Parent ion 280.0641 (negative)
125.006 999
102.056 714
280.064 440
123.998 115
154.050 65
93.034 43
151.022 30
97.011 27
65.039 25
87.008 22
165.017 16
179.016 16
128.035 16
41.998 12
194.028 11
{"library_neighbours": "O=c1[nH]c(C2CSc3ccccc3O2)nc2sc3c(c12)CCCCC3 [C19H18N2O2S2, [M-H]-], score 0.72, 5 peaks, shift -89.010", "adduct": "[M-H]-", "formula": "C13H15NO4S", "smiles": "CC(C)(NC(=O)C1CSc2ccccc2O1)C(=O)O", "instrument": "Orbitrap ID-X", "collision_energy": "merged NCE 20/30/60"}
